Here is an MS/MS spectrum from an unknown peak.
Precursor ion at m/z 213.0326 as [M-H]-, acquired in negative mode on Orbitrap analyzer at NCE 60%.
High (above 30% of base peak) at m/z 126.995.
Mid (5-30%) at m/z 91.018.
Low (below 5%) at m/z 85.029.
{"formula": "C10H11ClO3", "groups": "carboxylic acid, benzene ring, aryl chloride", "smiles": "O=C(O)C(C)(C)Oc1ccc(Cl)cc1", "name": "clofibric acid"}
